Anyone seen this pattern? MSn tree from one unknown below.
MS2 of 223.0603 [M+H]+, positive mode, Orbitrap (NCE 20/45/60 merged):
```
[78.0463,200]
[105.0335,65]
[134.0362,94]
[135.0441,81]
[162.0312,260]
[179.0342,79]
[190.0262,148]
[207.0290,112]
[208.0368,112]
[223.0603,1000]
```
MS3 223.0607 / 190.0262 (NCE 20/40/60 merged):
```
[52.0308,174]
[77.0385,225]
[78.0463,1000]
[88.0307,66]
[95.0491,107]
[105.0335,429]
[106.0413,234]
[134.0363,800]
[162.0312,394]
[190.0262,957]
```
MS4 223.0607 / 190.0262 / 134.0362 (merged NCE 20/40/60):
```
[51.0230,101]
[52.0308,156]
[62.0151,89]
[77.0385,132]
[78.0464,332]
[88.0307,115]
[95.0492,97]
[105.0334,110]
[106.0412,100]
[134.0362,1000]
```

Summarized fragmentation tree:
C11H11O5+, minus CH5O gives C10H6O4+, minus C2O2 gives C8H6O2+
formula	C11H10O5
smiles	COc1cc2ccc(=O)oc2c(OC)c1O
name	Isofraxidin
reported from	Eleutherococcus senticosus, Artemisia minor, Artemisia annua, among others
